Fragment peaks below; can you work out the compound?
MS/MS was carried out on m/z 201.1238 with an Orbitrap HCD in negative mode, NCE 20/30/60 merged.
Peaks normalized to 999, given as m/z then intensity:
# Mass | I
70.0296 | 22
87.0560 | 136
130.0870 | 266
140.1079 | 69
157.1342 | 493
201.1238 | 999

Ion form [M-H]-; neutral M computed as 201.1238 + 1.0073 = 202.1311.
Unique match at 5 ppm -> C9H18N2O3 (-3.3 ppm, RDBE = 2)
Peak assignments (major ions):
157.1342 C8H17N2O-, loss of carbon dioxide (CO2)
140.1079 C8H14NO-, loss of CH3NO2
130.0870 C6H12NO2-, loss of C3H5NO
87.0560 C3H7N2O-, loss of C6H10O2
Structural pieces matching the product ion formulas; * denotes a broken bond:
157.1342 *C(CC(C)C)NC(=O)C(C)N
140.1079 *C(CC(C)C)NC(=O)C(*)C
130.0870 *NC(CC(C)C)C(=O)O
87.0560 *NC(=O)C(C)N
Biosynthetic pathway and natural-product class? Amino acids and Peptides > Small peptides
Taken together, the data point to l-alanyl-l-leucine (C9H18N2O3; CC(C)CC(NC(=O)C(C)N)C(=O)O).
